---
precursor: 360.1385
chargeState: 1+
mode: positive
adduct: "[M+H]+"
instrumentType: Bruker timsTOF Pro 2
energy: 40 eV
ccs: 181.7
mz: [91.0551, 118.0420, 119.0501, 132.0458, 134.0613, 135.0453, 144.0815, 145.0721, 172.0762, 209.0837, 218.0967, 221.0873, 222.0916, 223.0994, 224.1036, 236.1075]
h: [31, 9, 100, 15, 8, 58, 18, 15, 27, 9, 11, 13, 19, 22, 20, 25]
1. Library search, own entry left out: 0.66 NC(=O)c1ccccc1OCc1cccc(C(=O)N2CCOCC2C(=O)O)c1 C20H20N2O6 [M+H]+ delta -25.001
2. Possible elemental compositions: C18H21N3O3S (+2.4 ppm), C19H22NO4P (+7.2 ppm), C23H21NOS (-8.8 ppm); 79 CHNOPSFCl formulas within 10 ppm
3. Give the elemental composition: C18H21N3O3S
4. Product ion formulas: 223.0994 C15H13NO+; 119.0501 C8H7O+; 91.0551 C7H7+
5. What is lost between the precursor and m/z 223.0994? C3H9N2O2S
6. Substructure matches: amide, primary amine, sulfonamide, benzene ring
7. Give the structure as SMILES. Cc1ccc(NC(=O)c2cccc(CN)c2)cc1S(=O)(=O)NC1CC1
8. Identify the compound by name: 3-(aminomethyl)-N-[3-(cyclopropylsulfamoyl)-4-methylphenyl]benzamide
